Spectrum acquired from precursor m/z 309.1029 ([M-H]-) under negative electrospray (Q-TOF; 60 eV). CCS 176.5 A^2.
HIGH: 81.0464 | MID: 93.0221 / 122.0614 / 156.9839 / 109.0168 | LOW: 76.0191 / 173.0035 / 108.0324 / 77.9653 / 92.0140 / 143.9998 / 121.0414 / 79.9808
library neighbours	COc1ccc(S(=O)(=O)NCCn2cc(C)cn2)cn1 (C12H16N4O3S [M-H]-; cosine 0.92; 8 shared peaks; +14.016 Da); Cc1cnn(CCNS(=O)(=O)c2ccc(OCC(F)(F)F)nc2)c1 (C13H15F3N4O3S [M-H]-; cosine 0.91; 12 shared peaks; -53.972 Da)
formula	C13H18N4O3S
rdbe	7
smiles	CCOc1ccc(S(=O)(=O)NCCn2cc(C)cn2)cn1
